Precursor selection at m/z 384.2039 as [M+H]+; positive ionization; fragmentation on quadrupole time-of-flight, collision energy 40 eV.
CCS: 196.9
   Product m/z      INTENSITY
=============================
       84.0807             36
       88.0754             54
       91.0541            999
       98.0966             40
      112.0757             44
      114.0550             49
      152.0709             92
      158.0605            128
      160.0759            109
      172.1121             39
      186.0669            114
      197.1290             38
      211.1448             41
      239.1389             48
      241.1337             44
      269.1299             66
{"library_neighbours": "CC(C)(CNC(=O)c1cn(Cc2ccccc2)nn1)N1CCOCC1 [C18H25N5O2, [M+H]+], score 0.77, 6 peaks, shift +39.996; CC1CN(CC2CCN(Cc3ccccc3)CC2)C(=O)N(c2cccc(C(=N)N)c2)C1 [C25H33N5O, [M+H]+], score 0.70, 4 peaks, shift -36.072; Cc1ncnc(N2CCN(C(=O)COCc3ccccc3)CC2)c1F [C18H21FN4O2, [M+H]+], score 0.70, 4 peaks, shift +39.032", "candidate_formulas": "C19H33Cl2F2N (+2.1 ppm), C20H25N5O3 (+2.3 ppm), C14H26N9O2P (+5.0 ppm), C17H31F2NO4S (+6.4 ppm); 54 CHNOPSFCl formulas within 10 ppm", "formula": "C20H25N5O3", "precursor_ion": "C20H26N5O3+", "groups": "amide, benzene ring, piperidine, morpholine", "smiles": "O=C(c1cn(Cc2ccccc2)nn1)N1CCCC(C(=O)N2CCOCC2)C1", "name": "4-[1-(1-benzyl-1H-1,2,3-triazole-4-carbonyl)piperidine-3-carbonyl]morpholine"}
